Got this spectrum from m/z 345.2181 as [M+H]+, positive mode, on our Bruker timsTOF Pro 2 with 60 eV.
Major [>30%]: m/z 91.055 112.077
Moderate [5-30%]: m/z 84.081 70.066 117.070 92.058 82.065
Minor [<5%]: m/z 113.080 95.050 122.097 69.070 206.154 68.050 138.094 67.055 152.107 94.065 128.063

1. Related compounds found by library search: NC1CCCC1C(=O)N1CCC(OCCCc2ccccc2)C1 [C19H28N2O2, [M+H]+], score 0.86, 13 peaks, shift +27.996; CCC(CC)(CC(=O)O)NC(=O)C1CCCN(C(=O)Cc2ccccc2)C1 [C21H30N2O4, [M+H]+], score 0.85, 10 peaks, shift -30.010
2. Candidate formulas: C20H28N2O3 (+2.4 ppm), C14H29N6O2P (+5.4 ppm), C15H26F2N6O (-8.1 ppm), C18H27F3N2O (+9.5 ppm); 26 CHNOPSFCl formulas within 10 ppm
3. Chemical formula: C20H28N2O3
4. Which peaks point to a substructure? 91.055 = benzyl/tropylium; 84.081 = tetrahydropyridinium (piperidine type); 70.066 = pyrrolinium (proline/pyrrolidine immonium)
5. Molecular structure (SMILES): CC1(C(=O)N2CCC(OCCCc3ccccc3)C2)CCC(=O)NC1
6. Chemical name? 5-methyl-5-[3-(3-phenylpropoxy)pyrrolidine-1-carbonyl]piperidin-2-one
